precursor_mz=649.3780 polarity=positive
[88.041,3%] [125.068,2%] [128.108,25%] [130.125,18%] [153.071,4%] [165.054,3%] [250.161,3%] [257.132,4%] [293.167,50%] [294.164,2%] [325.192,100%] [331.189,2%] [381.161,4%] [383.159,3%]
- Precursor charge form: [2M+H]+
- What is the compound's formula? C17H25FN2O3
- Name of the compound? 2-ethyl-N-{[4-fluoro-3-(methoxymethyl)phenyl]methyl}-2-methylmorpholine-4-carboxamide
- Structure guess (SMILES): O=C(NCc1ccc(F)c(COC)c1)N1CCOC(C)(CC)C1
- MS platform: Bruker timsTOF Pro 2
- Which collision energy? stepped 20/40/60 eV
- Collision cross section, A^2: 244.9
